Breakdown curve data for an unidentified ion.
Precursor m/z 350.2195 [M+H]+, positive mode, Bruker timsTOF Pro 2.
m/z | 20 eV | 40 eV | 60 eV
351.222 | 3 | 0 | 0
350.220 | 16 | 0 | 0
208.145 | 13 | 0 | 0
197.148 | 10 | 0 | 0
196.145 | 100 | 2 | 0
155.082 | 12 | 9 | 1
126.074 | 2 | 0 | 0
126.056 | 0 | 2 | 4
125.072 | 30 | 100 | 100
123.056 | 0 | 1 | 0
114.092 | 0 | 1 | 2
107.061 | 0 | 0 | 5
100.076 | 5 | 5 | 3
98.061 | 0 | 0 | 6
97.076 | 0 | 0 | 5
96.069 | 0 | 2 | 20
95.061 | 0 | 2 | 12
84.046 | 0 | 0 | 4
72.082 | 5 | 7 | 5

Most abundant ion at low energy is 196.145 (C10H18N3O+); at high energy it is 125.072 (C6H9N2O+).
fragments: 208.145 C11H18N3O+, 196.145 C10H18N3O+, 155.082 C7H11N2O2+, 125.072 C6H9N2O+, 96.069 C5H8N2+, 95.061 C5H7N2+
formula: C17H27N5O3
smiles: CCN1CCOC(CNCc2cc(COC)on2)C1c1ccnn1C
